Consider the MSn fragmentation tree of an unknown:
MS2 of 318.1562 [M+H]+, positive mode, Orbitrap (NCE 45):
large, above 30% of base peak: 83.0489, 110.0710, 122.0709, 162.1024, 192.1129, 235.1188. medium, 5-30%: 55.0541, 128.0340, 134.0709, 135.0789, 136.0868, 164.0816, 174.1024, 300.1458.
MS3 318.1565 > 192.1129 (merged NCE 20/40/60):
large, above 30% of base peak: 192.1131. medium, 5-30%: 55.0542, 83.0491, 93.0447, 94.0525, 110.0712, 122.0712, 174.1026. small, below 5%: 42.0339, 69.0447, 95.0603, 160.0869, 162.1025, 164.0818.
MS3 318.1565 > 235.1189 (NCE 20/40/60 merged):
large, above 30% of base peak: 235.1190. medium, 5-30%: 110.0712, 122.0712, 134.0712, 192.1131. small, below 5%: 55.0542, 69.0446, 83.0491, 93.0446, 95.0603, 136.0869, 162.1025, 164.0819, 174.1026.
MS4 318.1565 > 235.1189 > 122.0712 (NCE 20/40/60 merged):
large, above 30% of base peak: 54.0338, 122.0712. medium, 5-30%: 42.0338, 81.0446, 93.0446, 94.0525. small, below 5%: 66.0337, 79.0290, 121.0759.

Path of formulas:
C15H20N5O3+ -(C5H6N2O2)-> C10H14N3O+
C15H20N5O3+ -(C4H5NO)-> C11H15N4O2+ -(C5H7NO2)-> C6H8N3+
1. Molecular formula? C15H19N5O3
2. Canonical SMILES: Cc1nccc(NC2COCCC2NC(=O)c2cc(C)on2)n1
